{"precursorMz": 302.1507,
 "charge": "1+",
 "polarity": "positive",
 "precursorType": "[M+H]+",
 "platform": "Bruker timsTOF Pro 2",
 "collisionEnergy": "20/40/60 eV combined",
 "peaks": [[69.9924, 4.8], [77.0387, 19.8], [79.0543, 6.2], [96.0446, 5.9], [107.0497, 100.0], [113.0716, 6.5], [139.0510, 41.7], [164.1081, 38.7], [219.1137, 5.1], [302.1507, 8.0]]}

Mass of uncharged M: 301.1426
Formula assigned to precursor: C16H20N3O3+
Which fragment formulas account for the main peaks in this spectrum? 164.1081 C10H14NO+; 139.0510 C6H7N2O2+; 107.0497 C7H7O+
Fragment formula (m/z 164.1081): C10H14NO+
From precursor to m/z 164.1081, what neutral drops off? C6H6N2O2
Diagnostic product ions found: 77.0387 = phenyl
Predicted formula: C16H19N3O3
In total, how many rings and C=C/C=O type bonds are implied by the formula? 9
What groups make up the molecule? phenol; urea; benzene ring
Give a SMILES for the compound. Cc1nc(NC(=O)N(Cc2cccc(O)c2)C2CC2)oc1C
Putative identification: 1-cyclopropyl-3-(4,5-dimethyl-1,3-oxazol-2-yl)-1-[(3-hydroxyphenyl)methyl]urea
